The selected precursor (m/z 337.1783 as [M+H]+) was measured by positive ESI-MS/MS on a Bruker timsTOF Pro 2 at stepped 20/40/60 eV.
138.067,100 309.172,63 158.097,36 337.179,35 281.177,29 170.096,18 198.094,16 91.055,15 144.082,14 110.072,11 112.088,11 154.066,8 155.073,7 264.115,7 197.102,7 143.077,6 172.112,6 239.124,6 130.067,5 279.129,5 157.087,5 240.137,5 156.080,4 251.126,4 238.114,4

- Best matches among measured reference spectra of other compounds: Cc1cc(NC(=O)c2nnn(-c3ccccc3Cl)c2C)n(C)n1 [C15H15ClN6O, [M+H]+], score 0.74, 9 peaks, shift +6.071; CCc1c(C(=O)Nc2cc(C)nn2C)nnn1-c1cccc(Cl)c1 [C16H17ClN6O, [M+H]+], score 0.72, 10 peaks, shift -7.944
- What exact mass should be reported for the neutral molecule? 336.1699
- Formula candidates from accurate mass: C12H25ClF4N4 (+1.9 ppm), C18H20N6O (+3.5 ppm), C20H26F2S (-3.9 ppm); 39 CHNOPSFCl formulas within 10 ppm
- Give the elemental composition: C18H20N6O
- Elucidated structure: Cc1ccc(-n2nnc(C(=O)Nc3cc(C)nn3C)c2C2CC2)cc1
- So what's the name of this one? 5-cyclopropyl-N-(1,3-dimethyl-1H-pyrazol-5-yl)-1-(4-methylphenyl)-1H-1,2,3-triazole-4-carboxamide
